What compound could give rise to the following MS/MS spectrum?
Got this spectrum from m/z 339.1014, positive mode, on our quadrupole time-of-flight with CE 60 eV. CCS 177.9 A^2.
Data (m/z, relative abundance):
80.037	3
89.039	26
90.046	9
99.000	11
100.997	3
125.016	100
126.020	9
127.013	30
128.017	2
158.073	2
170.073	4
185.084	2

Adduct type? [M+H]+
Q: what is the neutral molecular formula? C18H15ClN4O
Which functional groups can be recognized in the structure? amide, aniline nitrogen, benzene ring, aryl chloride
SMILES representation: O=C(Nc1ccccc1NCc1ccc(Cl)cc1)c1ccnnc1
